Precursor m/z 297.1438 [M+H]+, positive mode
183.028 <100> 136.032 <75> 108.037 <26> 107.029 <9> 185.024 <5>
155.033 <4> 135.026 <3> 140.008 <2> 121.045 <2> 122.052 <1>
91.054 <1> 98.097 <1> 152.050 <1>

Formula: C15H21FN2OS
Fragments: 183.028 C9H8FOS+, 155.033 C8H8FS+, 136.032 C8H5FO+, 108.037 C7H5F+, 107.029 C7H4F+
Smiles: C1CC(N)CC(C)N1C(=O)c1ccc(F)c(CSC)c1
Instrument: Bruker timsTOF Pro 2
Collision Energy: 40 eV
Ccs: 169.7
